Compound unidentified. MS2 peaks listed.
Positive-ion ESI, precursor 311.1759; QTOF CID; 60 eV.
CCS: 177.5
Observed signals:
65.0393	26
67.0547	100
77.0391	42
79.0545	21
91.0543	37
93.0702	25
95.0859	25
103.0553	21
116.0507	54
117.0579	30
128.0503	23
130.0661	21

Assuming [M+H]+, subtracting the adduct gives 311.1759 - 1.0073 = 310.1686 Da for the neutral.
Entry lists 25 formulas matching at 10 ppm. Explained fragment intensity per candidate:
C12H22N8S -0.6 ppm, 100%
C19H22N2O2 +1.6 ppm, 100%
C14H23ClN6 +4.4 ppm, 95%
C12H19FN8O +6.6 ppm, 100%
C17H21F3N2 +9.5 ppm, 100%
Fragment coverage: C19H22N2O2 equals C12H22N8S. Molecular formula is C19H22N2O2 (+1.6 ppm, RDBE 10).
Annotated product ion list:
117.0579 C8H7N+, loss of C11H16NO2
116.0507 C8H6N+, loss of C11H17NO2
93.0702 C7H9+, loss of C12H14N2O2
91.0543 C7H7+, loss of C12H16N2O2; benzyl/tropylium
77.0391 C6H5+, loss of C13H18N2O2; phenyl
67.0547 C5H7+, loss of C14H16N2O2
65.0393 C5H5+, loss of C14H18N2O2
Fragment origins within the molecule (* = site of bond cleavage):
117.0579 *C(*)c1cccc(C#N)c1
116.0507 *C(*)c1cccc(C#N)c1
93.0702 *C1(CC=C)CCC1
77.0391 *c1cccc(*)c1
ID: C(#N)c1cccc(C2CN(C(=O)C3(CC=C)CCC3)CCO2)c1  FORMULA: C19H22N2O2
